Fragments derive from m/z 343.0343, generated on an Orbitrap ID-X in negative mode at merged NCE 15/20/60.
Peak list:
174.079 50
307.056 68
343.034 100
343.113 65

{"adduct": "[M+Cl]-", "precursor_ion": "C14H16ClN2O2S2-", "neutral_losses": "ClH (hydrogen chloride) to 307.056", "formula": "C14H16N2O2S2", "rdbe": "8", "smiles": "CSc1ncccc1C(=O)NCC(C)(O)c1cccs1"}
